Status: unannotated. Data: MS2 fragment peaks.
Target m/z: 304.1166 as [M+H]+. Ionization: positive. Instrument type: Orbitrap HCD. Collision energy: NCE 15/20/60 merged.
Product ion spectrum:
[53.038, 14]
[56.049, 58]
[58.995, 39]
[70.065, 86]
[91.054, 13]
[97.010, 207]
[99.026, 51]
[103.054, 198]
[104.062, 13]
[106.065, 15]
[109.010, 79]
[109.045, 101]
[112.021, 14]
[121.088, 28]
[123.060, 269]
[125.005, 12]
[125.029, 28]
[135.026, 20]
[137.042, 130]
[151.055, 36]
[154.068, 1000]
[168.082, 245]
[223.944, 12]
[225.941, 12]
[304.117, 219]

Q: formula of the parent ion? C17H19FNOS+. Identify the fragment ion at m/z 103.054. C8H7+. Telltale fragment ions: 109.045 = fluorobenzyl. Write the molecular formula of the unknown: C17H18FNOS. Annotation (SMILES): c1(F)ccccc1CCC(=O)NCC1(c2ccsc2)CC1.
